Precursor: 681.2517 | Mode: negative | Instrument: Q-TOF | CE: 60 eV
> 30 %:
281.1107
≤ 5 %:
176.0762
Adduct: [2M-H]-
Neutral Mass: 341.1297
Formula: C16H23NO5S
Precursor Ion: C32H45N2O10S2-
Smiles: COc1ccc(CC(=O)O)cc1S(=O)(=O)NCC1CCCC1C
